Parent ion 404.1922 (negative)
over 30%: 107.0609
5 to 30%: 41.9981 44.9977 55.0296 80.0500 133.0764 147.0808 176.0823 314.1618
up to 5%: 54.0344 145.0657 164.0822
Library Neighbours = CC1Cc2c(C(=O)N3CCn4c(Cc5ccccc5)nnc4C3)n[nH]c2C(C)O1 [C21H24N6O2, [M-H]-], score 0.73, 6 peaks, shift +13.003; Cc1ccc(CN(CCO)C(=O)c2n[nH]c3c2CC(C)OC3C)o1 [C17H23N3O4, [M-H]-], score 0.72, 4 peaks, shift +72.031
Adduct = [M+HCOO]-
Neutral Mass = 359.1957
Candidate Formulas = C16H24F3N5O (+2.0 ppm), C18H30FNO3S (+2.7 ppm), C16H27F2N5S (-4.2 ppm), C18H25N5O3 (-4.9 ppm); 21 CHNOPSFCl formulas within 5 ppm
Formula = C18H25N5O3
Diagnostic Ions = 41.9981 = cyanate
Smiles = Cc1noc(C2(C)CCN(C(=O)c3n[nH]c4c3CC(C)OC4C)CC2)n1
Instrument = Orbitrap ID-X
Collision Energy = NCE 60
